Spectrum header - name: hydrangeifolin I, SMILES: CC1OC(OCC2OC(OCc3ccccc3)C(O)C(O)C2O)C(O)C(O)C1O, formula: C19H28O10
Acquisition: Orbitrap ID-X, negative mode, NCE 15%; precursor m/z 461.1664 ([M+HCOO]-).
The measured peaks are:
strong (> 30 %): 415.159
medium (5–30 %): 44.998 269.102 461.165
